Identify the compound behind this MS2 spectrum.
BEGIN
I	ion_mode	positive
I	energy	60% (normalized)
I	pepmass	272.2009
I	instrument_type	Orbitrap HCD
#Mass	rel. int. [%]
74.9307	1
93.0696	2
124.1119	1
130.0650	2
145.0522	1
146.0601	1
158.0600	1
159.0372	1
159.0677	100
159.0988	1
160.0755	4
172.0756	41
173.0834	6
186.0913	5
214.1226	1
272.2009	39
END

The [M+H]+ assignment implies a neutral mass of 272.2009 - 1.0073 = 271.1936 Da.
4 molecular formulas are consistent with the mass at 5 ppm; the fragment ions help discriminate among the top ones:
C18H25NO 0.0 ppm, 99%
C8H23F2N7O +1.5 ppm, 30%
C15H26FNO2 -4.2 ppm, 2%
Of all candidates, C18H25NO explains the product ions best (0.0 ppm, RDBE 7).
Breaking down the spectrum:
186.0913 C12H12NO+, loss of C6H14
173.0834 C11H11NO+, loss of C7H15
172.0756 C11H10NO+, loss of C7H16
160.0755 C10H10NO+, loss of C8H16
159.0677 C10H9NO+, loss of C8H17
Substructures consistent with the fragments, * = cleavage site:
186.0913 *CCCc1cc(=O)c2ccccc2[nH]1
173.0834 *CCc1cc(=O)c2ccccc2[nH]1
172.0756 *CCc1cc(=O)c2ccccc2[nH]1
160.0755 *Cc1cc(=O)c2ccccc2[nH]1
Identified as 2-Nonylquinolin-4(1h)-One (C18H25NO); SMILES: CCCCCCCCCc1cc(=O)c2ccccc2[nH]1
What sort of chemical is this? Organoheterocyclic compounds > Quinolines and derivatives
